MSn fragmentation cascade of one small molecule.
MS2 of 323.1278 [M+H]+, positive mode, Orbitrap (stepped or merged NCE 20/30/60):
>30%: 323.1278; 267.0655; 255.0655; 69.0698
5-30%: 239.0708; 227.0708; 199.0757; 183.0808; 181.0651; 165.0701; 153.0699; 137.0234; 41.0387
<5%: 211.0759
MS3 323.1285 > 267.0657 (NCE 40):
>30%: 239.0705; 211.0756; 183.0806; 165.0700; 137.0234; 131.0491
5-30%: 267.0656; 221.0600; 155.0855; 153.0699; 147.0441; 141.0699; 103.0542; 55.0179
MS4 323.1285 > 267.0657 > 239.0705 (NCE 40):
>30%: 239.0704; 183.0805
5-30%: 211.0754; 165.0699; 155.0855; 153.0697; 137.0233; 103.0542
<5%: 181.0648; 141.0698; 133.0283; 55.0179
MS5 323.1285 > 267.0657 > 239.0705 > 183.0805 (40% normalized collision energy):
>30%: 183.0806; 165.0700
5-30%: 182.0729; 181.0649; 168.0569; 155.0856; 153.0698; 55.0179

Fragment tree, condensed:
C20H19O4+ -(C4H8)-> C16H11O4+ -(CO)-> C15H11O3+ -(C2O2)-> C13H11O+
Formula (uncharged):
C20H18O4
Which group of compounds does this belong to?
Isoflav-2-enes
Biosynthetic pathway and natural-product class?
Shikimates and Phenylpropanoids; Isoflavonoids; Isoflavones
Proposed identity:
Neobavaisoflavone
Compound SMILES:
CC(C)=CCc1cc(-c2coc3cc(O)ccc3c2=O)ccc1O
Taxonomic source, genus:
Cullen
